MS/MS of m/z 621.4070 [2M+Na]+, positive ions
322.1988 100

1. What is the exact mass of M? 299.2097
2. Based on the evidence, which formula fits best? C16H29NO4
3. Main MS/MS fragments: 322.1988 C16H29NNaO4+
4. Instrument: Bruker timsTOF Pro 2
5. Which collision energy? 20/40/60 eV combined
6. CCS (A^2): 245.4
